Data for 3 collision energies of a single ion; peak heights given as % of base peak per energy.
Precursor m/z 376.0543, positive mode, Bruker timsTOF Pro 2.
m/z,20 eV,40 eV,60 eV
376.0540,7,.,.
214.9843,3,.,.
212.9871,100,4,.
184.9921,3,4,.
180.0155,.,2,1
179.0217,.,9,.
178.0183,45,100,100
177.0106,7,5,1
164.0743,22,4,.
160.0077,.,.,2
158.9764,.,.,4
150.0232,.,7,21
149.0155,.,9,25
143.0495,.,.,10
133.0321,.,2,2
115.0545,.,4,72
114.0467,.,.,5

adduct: [M+H]+
fragments: 212.9871 C10H7Cl2O+, 164.0743 C6H14NO2S+, 149.0155 C9H6Cl+, 115.0545 C9H7+
formula: C16H19Cl2NO3S
smiles: CN(C(=O)C1CC1c1ccc(Cl)c(Cl)c1)C1CCS(=O)(=O)CC1
